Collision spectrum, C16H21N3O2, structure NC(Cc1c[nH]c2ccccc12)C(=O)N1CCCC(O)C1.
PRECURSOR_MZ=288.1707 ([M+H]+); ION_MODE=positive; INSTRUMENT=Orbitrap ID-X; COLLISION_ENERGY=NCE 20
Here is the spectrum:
84.081 16
100.076 16
102.091 33
128.071 35
130.065 3
132.081 7
157.097 20
159.092 37
170.060 9
243.150 5
271.145 100
288.171 20
